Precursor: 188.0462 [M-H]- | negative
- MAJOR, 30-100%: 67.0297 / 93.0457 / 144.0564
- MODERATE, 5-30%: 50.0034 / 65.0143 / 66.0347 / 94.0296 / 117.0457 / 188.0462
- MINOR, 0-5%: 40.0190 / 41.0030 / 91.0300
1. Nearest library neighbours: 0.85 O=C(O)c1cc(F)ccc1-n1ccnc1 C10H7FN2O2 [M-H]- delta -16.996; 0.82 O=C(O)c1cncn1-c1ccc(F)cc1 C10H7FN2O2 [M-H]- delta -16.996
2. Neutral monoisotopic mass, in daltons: 189.0538
3. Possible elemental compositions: C6H11ClF3N (+1.4 ppm), C9H7N3O2 (-1.9 ppm)
4. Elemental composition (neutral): C9H7N3O2
5. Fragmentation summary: 144.0564 C8H6N3-; 94.0296 C5H4NO-; 67.0297 C3H3N2-
6. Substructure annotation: carboxylic acid, pyridine, pyrazole
7. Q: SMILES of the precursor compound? O=C(O)c1ccc(-n2cccn2)nc1
8. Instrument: Orbitrap ID-X, MSn scans merged into one pseudo-MS2
9. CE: NCE 15/20/40/60 merged
